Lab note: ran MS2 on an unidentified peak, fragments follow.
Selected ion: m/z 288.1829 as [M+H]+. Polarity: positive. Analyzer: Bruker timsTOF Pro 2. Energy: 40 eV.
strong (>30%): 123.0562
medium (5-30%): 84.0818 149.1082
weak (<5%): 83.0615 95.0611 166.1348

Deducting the [M+H]+ adduct from the precursor gives 288.1829 - 1.0073 = 287.1756 Da.
10 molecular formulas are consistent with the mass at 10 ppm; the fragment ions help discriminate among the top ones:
C12H22FN5O2 -0.5 ppm, 100%
C13H26N3O2P -2.2 ppm, 100%
C15H21N5O +3.5 ppm, 100%
Equal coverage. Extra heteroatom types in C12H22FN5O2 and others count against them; C15H21N5O stands (+3.5 ppm, RDBE 8).
My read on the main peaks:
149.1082 C9H13N2+, loss of C6H9N3O
123.0562 C6H7N2O+, loss of C9H15N3
95.0611 C5H7N2+, loss of C10H15N3O
84.0818 C5H10N+, loss of C10H12N4O; tetrahydropyridinium (piperidine type)
Structural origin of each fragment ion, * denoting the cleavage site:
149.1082 *CCCCC(*)c1ccnn1C
123.0562 *C(=O)c1n[nH]c(C)c1C
95.0611 *c1n[nH]c(C)c1C
84.0818 *C1CCCCN1*
Formula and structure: C15H21N5O; Cc1[nH]nc(C(=O)N2CCCCC2c2ccnn2C)c1C
The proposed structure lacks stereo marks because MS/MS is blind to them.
